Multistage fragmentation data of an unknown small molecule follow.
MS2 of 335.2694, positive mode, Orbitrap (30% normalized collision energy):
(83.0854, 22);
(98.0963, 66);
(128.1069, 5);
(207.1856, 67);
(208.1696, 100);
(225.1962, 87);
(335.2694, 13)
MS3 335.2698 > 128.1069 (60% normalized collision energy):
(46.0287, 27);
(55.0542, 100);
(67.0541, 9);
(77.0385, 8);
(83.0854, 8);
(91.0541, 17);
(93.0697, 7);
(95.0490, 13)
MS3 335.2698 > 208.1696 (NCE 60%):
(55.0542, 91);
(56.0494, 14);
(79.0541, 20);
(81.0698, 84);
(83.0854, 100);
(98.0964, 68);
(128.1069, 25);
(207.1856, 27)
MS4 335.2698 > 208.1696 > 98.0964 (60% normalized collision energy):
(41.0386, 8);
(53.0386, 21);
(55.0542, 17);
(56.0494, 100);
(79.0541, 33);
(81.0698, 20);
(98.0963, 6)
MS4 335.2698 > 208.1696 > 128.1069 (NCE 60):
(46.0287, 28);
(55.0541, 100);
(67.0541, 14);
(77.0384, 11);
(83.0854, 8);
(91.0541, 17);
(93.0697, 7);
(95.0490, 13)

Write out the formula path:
C20H35N2O2+ -(C13H21NO)-> C7H14NO+
C20H35N2O2+ -(C7H13NO)-> C13H22NO+ -(C7H10O)-> C6H12N+
C20H35N2O2+ -(C7H13NO)-> C13H22NO+ -(C6H8)-> C7H14NO+
1. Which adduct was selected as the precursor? [M+H]+
2. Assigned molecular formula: C20H34N2O2
3. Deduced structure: O=C(NC1CCCCC1NC(=O)C1CCCCC1)C1CCCCC1
